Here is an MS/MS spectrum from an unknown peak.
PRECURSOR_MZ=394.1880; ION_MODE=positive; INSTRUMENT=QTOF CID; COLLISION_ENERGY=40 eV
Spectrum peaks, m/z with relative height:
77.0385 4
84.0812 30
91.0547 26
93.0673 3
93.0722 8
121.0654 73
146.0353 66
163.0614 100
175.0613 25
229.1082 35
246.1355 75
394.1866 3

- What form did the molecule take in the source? [M+H]+
- What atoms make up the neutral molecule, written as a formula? C21H23N5O3
- SMILES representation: COc1ccccc1CC(=O)N1CCC(NC(=O)c2cn3cccnc3n2)CC1
- Which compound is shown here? N-{1-[2-(2-methoxyphenyl)acetyl]piperidin-4-yl}imidazo[1,2-a]pyrimidine-2-carboxamide
